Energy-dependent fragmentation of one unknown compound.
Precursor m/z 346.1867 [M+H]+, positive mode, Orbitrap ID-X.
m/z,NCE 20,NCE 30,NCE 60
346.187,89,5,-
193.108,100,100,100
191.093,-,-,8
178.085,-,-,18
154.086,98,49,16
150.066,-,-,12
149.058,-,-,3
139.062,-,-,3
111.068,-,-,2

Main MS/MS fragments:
193.108 C9H13N4O+, 178.085 C8H10N4O+, 154.086 C8H12NO2+, 150.066 C7H8N3O+
Assigned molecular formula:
C17H23N5O3
Assigned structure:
COc1cc(NC(=O)Nc2c(C)nc(N(C)C)nc2C)cc(OC)c1
